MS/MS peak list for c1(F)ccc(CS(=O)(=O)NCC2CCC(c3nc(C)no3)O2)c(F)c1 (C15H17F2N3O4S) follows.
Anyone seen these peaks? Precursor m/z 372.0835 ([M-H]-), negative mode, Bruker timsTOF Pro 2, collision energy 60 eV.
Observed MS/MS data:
# ABUNDANT [above 30% of base peak]
138.068,110.041,91.982 [CH2NO2S-],64.971 [HO2S-],63.962 [O2S-]
# LESS ABUNDANT [5-30%]
135.045,134.039,97.028
CCS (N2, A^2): 182.7
